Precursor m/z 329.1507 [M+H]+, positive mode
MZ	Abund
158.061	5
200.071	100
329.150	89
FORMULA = C18H20N2O4
FRAGMENTS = 200.071 C12H10NO2+; 158.061 C10H8NO+
SMILES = CC1(C(=O)O)CCN(C(=O)CCc2ncc(-c3ccccc3)o2)C1
INSTRUMENT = Bruker timsTOF Pro 2
COLLISION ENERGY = 20 eV
CCS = 181.1
